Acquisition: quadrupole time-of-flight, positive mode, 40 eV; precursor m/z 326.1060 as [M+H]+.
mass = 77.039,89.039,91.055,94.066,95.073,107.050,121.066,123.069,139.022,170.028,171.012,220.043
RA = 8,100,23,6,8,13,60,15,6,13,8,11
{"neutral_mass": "325.0984", "precursor_ion": "C15H20NO5S+", "fragments": "121.066 C8H9O+, 91.055 C7H7+, 89.039 C7H5+", "diagnostic_ions": "91.055 = benzyl/tropylium; 77.039 = phenyl", "formula": "C15H19NO5S", "rdbe": "7", "groups": "carboxylic acid, methoxy, sulfonamide, benzene ring, pyrrolidine", "smiles": "COCc1cccc(S(=O)(=O)N2C3CCC2C(C(=O)O)C3)c1"}
